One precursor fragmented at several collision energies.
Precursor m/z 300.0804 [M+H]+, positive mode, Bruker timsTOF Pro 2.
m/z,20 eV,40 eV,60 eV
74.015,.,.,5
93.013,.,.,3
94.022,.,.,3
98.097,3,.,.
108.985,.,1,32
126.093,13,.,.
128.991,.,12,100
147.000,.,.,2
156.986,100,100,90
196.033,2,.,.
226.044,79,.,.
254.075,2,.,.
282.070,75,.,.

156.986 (C7H3ClFO+) dominates at low energy and 128.991 (C6H3ClF+) at high energy.
1. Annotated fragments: 282.070 C14H14ClFNO2+, 226.044 C11H10ClFNO+, 156.986 C7H3ClFO+, 128.991 C6H3ClF+, 126.093 C7H12NO+
2. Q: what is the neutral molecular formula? C14H15ClFNO3
3. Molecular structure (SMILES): Clc1ccc(F)c(C(=O)N(CC(C)C(=O)O)C2CC2)c1
